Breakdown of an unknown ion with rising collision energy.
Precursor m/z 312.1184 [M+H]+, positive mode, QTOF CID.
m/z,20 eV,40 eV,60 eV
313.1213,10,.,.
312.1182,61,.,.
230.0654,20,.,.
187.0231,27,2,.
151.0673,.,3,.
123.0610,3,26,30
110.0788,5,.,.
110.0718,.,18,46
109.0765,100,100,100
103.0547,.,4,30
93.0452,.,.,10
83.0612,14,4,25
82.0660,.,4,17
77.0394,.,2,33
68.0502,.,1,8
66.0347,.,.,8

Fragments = 230.0654 C10H13FNO2S+; 187.0231 C8H8FO2S+; 123.0610 C8H8F+; 110.0718 C5H8N3+; 109.0765 C6H9N2+; 103.0547 C8H7+; 83.0612 C4H7N2+
Formula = C14H18FN3O2S
Smiles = Cc1cc(S(=O)(=O)NC(C)c2cnn(C)c2)cc(C)c1F
Name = 4-fluoro-3,5-dimethyl-N-[1-(1-methyl-1H-pyrazol-4-yl)ethyl]benzene-1-sulfonamide
